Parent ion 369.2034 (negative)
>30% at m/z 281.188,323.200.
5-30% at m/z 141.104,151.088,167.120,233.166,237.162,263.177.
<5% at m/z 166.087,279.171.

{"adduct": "[M+HCOO]-", "neutral_mass": "324.2049", "formula": "C17H28N2O4", "groups": "amide, alcohol", "smiles": "CC(=O)NC1(C(=O)NC2CC(O)C23CCOCC3)CCCCC1", "instrument": "Bruker timsTOF Pro 2", "collision_energy": "40 eV", "ccs": "184.8"}
